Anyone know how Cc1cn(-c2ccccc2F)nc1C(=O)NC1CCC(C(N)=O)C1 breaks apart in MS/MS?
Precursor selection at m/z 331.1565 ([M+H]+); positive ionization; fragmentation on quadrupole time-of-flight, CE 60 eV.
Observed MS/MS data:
abundant (>30%): 122.041	203.062
less abundant (5-30%): 95.030	101.040	102.036	128.050	135.049	146.041	148.057	155.061	158.040	160.044
low abundance (<5%): 75.024	121.046	126.035	129.048	173.052	175.067
